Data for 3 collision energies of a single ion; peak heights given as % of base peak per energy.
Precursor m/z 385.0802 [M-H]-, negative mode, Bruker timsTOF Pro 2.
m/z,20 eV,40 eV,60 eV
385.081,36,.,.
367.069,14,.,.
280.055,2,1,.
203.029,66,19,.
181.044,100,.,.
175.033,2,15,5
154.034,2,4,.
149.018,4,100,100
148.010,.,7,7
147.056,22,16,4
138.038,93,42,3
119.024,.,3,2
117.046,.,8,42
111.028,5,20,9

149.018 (C7H5N2S-) becomes the base peak at high energy, while 181.044 (C8H9N2OS-) holds that role at low energy.
Which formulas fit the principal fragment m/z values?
367.069 C18H15N4OS2-; 203.029 C10H7N2OS-; 181.044 C8H9N2OS-; 149.018 C7H5N2S-; 138.038 C7H8NS-; 117.046 C7H5N2-
What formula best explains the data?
C18H18N4O2S2
Output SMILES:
CC(Sc1nc2ccccc2[nH]1)C(=O)Nc1sc2c(c1C(N)=O)CCC2
